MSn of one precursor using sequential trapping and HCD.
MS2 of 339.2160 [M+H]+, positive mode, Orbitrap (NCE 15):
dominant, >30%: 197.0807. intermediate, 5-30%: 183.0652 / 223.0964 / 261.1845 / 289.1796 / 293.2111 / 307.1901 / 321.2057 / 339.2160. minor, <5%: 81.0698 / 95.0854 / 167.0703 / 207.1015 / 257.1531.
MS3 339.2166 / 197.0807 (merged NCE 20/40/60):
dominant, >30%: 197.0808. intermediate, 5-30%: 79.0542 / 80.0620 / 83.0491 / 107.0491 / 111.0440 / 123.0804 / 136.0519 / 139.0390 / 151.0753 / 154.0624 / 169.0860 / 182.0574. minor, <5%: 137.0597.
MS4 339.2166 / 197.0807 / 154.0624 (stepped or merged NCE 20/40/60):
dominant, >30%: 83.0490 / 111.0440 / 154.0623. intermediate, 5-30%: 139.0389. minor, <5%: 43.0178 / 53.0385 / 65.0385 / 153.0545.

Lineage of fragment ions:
C19H31O5+, minus C9H18O gives C10H13O4+, minus C2H3O gives C8H10O3+
Formula	C19H30O5
Class	Prenol lipids / Quinone and hydroquinone lipids
Name	idebenone
Smiles	COC1=C(OC)C(=O)C(CCCCCCCCCCO)=C(C)C1=O
